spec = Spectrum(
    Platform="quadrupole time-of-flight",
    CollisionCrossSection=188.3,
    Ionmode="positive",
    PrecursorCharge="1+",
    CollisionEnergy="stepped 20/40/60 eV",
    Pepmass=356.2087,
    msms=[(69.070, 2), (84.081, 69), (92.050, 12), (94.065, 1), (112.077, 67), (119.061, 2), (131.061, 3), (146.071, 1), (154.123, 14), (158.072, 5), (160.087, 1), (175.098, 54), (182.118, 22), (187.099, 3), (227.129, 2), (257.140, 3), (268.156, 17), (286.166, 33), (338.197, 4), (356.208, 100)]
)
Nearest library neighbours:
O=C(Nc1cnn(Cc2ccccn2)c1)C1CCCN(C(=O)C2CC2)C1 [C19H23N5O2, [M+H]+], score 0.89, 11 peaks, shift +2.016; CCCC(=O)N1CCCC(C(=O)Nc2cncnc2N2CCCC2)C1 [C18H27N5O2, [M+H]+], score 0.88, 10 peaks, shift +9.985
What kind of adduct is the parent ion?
[M+H]+
Possible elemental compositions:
C19H25N5O2 (+1.7 ppm), C19H33NOS2 (+3.0 ppm), C16H29ClF3N3 (+3.4 ppm), C16H31F2NO3S (+6.1 ppm), C19H30FNO2S (+9.3 ppm); 34 CHNOPSFCl formulas within 10 ppm
Give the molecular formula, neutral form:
C19H25N5O2
Elemental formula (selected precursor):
C19H26N5O2+
Is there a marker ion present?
84.081 = tetrahydropyridinium (piperidine type)
Q: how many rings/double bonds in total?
10
Suggested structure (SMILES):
c1nn(Cc2ccccn2)cc1NC(=O)C1CCCN(C(=O)CCC)C1
